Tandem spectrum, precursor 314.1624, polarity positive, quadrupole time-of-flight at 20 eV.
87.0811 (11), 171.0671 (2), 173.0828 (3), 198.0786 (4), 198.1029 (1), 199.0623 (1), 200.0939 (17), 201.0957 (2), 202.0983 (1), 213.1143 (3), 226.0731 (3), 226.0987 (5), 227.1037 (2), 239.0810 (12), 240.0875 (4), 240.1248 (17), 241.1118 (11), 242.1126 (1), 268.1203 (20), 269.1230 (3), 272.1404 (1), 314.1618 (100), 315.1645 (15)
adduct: [M+H]+
formula: C16H19N5O2
smiles: c1nn(-c2ccc(NC(=O)C(CC)OCC)cc2)c(N)c1C#N
